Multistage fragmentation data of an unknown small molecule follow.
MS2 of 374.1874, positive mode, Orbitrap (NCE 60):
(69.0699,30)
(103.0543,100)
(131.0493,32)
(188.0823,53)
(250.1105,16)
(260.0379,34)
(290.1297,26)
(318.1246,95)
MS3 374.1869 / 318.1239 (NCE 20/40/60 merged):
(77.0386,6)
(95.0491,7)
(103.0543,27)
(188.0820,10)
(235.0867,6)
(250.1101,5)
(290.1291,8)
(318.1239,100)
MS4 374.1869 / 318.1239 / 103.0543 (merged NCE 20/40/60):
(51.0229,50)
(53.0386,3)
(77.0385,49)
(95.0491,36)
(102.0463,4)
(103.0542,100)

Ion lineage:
C23H24N3O2+, minus C4H8 gives C19H16N3O2+, minus C11H9N3O2 gives C8H7+
Q: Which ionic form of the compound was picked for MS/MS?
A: [M+H]+
Q: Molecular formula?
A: C23H23N3O2
Q: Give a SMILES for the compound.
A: c1cc(OC)ccc1-n1nc(-c2ccc3c(c2)CCC(C)(C)O3)cc1CC#N
Q: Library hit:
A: [3-(2,2-dimethyl-3,4-dihydro-2H-chromen-6-yl)-1-(4-methoxyphenyl)-1H-pyrazol-5-yl]acetonitrile
